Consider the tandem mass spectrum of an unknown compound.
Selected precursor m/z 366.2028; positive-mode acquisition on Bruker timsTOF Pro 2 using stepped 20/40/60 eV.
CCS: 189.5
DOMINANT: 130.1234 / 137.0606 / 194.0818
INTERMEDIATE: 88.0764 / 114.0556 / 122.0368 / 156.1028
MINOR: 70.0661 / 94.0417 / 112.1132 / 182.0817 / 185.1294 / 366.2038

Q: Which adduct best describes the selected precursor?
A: [M+H]+
Q: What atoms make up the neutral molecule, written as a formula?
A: C18H27N3O5
Q: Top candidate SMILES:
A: C1CN(C(=O)NCc2ccc(OCC(N)=O)c(OC)c2)CC(C)OC1C
Q: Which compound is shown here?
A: rac-(2R,7S)-N-{[4-(carbamoylmethoxy)-3-methoxyphenyl]methyl}-2,7-dimethyl-1,4-oxazepane-4-carboxamide
